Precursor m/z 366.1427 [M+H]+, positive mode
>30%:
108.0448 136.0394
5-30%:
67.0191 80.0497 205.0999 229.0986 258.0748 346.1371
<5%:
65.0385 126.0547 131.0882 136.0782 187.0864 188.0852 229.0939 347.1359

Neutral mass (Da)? 365.1351. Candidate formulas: C12H26ClF2N3O3S (+0.8 ppm), C18H18F3N3O2 (+0.9 ppm), C10H25F2N5O3S2 (-3.5 ppm), C10H26Cl2FN7S (+6.2 ppm), C15H22F3N3O2S (-8.4 ppm); 86 CHNOPSFCl formulas within 10 ppm. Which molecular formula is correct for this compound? C18H18F3N3O2. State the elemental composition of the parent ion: C18H19F3N3O2+. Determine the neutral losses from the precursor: FH (hydrogen fluoride) to 346.1371. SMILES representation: Cc1cc(C(=O)N2CCN(c3ccc(C(F)(F)F)cc3)CC2)cc(O)n1. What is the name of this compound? 6-methyl-4-{4-[4-(trifluoromethyl)phenyl]piperazine-1-carbonyl}pyridin-2-ol. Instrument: Bruker timsTOF Pro 2. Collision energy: 40 eV. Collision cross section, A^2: 263.1.
